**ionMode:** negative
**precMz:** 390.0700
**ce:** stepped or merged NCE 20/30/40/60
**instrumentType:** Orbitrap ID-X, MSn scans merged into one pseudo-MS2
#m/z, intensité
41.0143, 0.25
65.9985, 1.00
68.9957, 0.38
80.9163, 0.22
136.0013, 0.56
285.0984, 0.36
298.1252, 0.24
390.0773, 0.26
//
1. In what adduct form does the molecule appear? [M-H]-
2. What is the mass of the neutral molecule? 391.0773
3. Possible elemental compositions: C16H17N5O3S2 (0.0 ppm), C16H14F5N3OS (-1.3 ppm), C11H12F3N9O2S (-3.6 ppm), C15H12F2N7O2P (+3.7 ppm), C15H22ClN3O3S2 (-4.7 ppm); 87 CHNOPSFCl formulas within 5 ppm
4. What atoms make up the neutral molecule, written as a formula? C16H17N5O3S2
5. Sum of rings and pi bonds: 11
6. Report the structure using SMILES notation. COc1ccccc1-c1noc(CCCC(=O)Nc2nnc(SC)s2)n1
